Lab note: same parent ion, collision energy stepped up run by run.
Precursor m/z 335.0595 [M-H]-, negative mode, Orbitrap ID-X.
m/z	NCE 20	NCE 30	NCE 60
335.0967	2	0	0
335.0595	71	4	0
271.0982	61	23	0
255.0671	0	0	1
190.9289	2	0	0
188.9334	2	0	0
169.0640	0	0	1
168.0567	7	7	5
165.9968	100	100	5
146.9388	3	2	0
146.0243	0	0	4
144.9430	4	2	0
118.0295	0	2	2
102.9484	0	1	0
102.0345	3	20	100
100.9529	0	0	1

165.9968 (C7H4NO2S-) is most intense at low collision energy but is overtaken by 102.0345 (C7H4N-) at high collision energy.
Can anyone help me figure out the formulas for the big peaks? 165.9968 C7H4NO2S-; 102.0345 C7H4N-
What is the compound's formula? C17H12N4O2S
Likely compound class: Sulfanilides
Which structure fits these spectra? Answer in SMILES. Cc1ccc(NS(=O)(=O)c2cccc(C#N)c2)c2[nH]cc(C#N)c12
